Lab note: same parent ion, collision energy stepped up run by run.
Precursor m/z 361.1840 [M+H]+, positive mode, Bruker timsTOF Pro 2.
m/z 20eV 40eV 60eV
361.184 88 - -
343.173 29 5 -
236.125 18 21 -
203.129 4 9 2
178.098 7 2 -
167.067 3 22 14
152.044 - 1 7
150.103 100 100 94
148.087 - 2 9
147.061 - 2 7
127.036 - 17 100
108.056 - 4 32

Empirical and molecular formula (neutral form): C19H22F2N4O
Any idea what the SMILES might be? Cn1ccc(N2CCCC(NC3CC(c4cc(F)cc(F)c4)C3)C2=O)n1
What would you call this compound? 3-{[3-(3,5-difluorophenyl)cyclobutyl]amino}-1-(1-methyl-1H-pyrazol-3-yl)piperidin-2-one
